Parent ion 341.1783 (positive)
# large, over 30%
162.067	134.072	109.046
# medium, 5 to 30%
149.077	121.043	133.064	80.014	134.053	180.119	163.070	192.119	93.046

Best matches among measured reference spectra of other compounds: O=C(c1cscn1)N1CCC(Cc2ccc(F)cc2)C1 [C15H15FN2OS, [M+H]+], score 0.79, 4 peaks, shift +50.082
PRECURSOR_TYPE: [M+H]+
neutral_monoisotopic_mass: 340.1699
Formula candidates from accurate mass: C11H20N10O3 (-2.8 ppm), C19H21FN4O (+3.2 ppm), C9H19F3N10O (+4.4 ppm), C22H20N4 (+6.5 ppm), C14H21F5N4 (+7.0 ppm); 41 CHNOPSFCl formulas within 10 ppm
Molecular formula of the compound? C19H21FN4O
Annotated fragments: 162.067 C8H8N3O+, 149.077 C10H10F+, 109.046 C7H6F+
Substructure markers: 109.046 = fluorobenzyl
Inferred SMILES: COc1ccc2nc(CN3CCC(c4cccc(F)c4)CC3)[nH]c2n1
Instrument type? Bruker timsTOF Pro 2
Collision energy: 60 eV
Collision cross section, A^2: 190.1
